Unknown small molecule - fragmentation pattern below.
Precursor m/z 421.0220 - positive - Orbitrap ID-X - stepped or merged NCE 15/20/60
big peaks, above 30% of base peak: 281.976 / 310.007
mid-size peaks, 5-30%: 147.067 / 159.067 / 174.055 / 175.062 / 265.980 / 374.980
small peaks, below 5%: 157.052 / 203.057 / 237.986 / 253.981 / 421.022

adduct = [M+H]+
formula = C18H17BrN2O3S
smiles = CCOC(=O)c1c(CSc2ccccn2)n(C)c2cc(Br)c(O)cc12
